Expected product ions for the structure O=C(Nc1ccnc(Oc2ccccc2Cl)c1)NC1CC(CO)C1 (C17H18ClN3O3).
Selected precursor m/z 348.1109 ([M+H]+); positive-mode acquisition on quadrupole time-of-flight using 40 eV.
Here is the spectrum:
mz_array = [247.028, 221.048, 211.051, 185.072, 93.046]
intensity_array = [0.284, 1.000, 0.046, 0.181, 0.127]
ion = ["C12H8ClN2O2+", "C11H10ClN2O+", "", "", ""]
